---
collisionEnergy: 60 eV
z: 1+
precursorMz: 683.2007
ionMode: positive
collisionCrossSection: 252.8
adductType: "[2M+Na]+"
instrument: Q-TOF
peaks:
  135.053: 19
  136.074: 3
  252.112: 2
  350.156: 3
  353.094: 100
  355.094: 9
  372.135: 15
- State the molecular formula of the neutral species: C14H19FN2O4S
- Fragment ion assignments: 136.074 C6H11NNaO+, 135.053 C5H8N2NaO+
- Proposed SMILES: COCC1(C(N)=O)CCCN1S(=O)(=O)c1ccc(F)cc1C
